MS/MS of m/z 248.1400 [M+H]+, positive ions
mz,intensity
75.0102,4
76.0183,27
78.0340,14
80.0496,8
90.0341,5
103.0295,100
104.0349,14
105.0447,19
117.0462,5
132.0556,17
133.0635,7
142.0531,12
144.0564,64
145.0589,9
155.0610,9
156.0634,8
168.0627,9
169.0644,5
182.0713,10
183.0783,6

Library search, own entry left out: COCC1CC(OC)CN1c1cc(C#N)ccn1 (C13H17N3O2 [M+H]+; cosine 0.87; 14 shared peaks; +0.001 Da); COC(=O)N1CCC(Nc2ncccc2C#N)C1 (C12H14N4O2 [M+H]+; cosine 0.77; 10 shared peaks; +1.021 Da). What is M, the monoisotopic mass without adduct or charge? 247.1321. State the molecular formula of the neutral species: C13H17N3O2. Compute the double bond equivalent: 7. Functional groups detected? methoxy; nitrile; pyridine; pyrrolidine. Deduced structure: COCC1CC(OC)CN1c1ncccc1C#N. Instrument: Bruker timsTOF Pro 2. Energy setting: 60 eV. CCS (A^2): 154.0.
